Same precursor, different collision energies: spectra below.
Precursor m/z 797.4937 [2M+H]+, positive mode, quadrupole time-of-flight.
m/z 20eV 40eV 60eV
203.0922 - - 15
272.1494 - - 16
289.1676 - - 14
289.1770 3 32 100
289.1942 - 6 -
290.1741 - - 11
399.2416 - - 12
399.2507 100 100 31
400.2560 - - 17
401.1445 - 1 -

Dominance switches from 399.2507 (C21H31N6O2+) to 289.1770 (C14H21N6O+) across the collision energy range.
1. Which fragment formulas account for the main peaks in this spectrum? 399.2507 C21H31N6O2+, 289.1770 C14H21N6O+, 289.1676 C15H21N4O2+, 272.1494 C14H18N5O+, 203.0922 C10H11N4O+
2. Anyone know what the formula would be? C21H30N6O2
3. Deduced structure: Cc1nn(C)c(C)c1-c1cc(C(=O)NC2CCN(C(=O)C3CCCCC3)C2)[nH]n1
